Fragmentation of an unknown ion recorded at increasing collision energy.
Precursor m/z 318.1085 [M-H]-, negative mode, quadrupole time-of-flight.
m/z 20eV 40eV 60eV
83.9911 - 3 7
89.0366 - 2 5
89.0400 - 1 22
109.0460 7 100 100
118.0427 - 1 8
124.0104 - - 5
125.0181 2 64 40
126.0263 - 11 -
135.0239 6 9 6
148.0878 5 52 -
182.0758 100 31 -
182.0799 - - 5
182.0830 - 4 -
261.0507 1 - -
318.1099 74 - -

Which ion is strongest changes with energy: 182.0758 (C8H12N3S-) at the low end, 109.0460 (C7H6F-) at the high end.
1. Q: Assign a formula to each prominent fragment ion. 182.0758 C8H12N3S-; 125.0181 C5H5N2S-; 109.0460 C7H6F-; 89.0400 C7H5-
2. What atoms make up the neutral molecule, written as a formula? C16H18FN3OS
3. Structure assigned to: N-{5-ethyl-4H,5H,6H,7H-[1,3]thiazolo[5,4-c]pyridin-2-yl}-2-(3-fluorophenyl)acetamide
4. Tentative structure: CCN1CCc2nc(NC(=O)Cc3cccc(F)c3)sc2C1
